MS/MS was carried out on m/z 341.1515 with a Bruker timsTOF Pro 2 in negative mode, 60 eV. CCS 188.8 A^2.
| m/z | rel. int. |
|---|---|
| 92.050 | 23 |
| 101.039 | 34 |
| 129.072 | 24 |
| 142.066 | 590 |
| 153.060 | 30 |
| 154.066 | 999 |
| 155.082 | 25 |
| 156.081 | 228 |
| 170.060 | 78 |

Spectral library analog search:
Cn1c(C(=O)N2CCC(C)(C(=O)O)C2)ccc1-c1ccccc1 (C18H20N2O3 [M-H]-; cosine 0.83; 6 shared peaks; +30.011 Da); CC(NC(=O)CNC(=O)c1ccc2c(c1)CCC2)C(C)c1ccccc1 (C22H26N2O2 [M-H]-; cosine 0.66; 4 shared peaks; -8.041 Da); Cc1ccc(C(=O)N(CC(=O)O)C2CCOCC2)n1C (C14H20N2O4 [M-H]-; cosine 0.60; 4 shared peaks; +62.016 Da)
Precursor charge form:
[M-H]-
Formulas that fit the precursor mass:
C11H24ClFN6O3 (+1.6 ppm), C19H22N2O4 (+2.4 ppm), C12H19FN8O3 (+6.9 ppm), C18H25F2O2P (+8.0 ppm); 56 CHNOPSFCl formulas within 10 ppm
Molecular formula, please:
C19H22N2O4
Assign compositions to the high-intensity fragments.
156.081 C11H10N-, 154.066 C11H8N-, 153.060 C11H7N-, 142.066 C10H8N-
Structure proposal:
Cn1c(C(=O)N(CC(=O)O)C2CCOCC2)ccc1-c1ccccc1
